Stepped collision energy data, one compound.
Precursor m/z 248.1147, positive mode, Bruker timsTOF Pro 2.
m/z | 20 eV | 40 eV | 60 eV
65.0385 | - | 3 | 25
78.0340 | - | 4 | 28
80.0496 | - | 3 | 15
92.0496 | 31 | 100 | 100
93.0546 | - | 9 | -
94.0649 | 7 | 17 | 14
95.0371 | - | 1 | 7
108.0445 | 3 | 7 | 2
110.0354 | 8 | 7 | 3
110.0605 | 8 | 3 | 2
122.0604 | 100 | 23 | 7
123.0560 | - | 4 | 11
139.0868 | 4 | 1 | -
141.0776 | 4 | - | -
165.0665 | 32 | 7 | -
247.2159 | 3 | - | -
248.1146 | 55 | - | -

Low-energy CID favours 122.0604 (C7H8NO+), whereas high-energy CID favours 92.0496 (C6H6N+).
1. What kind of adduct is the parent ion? [M+H]+
2. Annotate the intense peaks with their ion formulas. 165.0665 C8H9N2O2+; 123.0560 C6H7N2O+; 122.0604 C7H8NO+; 94.0649 C6H8N+; 92.0496 C6H6N+; 80.0496 C5H6N+; 78.0340 C5H4N+
3. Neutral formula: C11H13N5O2
4. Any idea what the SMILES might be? [nH]1cc(NC(=O)NCc2cccnc2OC)cn1
